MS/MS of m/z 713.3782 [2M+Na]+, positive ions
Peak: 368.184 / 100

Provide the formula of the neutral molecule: C20H27NO4
Which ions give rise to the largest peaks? 368.184 C20H27NNaO4+
Which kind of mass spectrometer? Bruker timsTOF Pro 2
Collision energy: 40 eV
Collision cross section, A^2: 258.5
